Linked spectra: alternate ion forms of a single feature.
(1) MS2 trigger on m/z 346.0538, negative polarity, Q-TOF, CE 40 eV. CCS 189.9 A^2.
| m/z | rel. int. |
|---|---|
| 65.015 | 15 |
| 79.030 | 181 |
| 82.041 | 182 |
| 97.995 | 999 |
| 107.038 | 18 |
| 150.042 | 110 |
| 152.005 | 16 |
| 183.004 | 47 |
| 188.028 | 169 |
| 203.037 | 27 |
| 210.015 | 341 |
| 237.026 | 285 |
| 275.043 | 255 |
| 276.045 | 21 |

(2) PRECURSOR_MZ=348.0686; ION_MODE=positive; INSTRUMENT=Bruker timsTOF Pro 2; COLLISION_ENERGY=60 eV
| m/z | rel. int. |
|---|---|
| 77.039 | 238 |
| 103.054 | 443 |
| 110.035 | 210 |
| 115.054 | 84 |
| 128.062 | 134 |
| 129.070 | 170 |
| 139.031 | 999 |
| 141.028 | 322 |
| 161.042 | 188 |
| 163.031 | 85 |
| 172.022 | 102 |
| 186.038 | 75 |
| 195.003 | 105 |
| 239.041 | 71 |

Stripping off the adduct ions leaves 347.0611 from 346.0538 as [M-H]-; 347.0613 from 348.0686 as [M+H]+.
1. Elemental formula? C15H14ClN5OS
2. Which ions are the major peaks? from the [M+H]+ precursor, 172.022 C10H6NS+; 139.031 C8H8Cl+; 110.035 C4H4N3O+; 103.054 C8H7+; 77.039 C6H5+
3. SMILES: c1(NC(=O)c2n[nH]nc2C)ncc(Cc2cccc(C)c2Cl)s1
